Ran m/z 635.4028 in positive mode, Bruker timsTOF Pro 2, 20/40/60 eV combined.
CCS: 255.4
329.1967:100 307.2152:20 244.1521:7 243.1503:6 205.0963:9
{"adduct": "[2M+Na]+", "formula": "C16H26N4O2", "fragments": "243.1503 C15H19N2O+", "name": "N-(1-carbamoylcyclopentyl)-1-ethyl-N-methyl-3-(propan-2-yl)-1H-pyrazole-5-carboxamide", "smiles": "CCn1nc(C(C)C)cc1C(=O)N(C)C1(C(N)=O)CCCC1"}
